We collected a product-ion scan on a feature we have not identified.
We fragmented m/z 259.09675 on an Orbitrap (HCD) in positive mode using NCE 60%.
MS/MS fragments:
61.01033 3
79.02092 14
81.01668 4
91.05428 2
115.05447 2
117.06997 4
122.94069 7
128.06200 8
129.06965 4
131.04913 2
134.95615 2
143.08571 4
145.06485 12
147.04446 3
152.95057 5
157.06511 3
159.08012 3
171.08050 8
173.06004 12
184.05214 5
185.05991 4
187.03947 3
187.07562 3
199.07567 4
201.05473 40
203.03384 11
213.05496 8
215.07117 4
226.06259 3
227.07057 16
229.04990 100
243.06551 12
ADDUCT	[M+H]+
NEUTRAL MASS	258.0892
FORMULA	C15H14O4
NAME	Xanthoxyletin
SMILES	COc1c2c(cc3oc(=O)ccc13)OC(C)(C)C=C2
MAIN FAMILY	Rutaceae
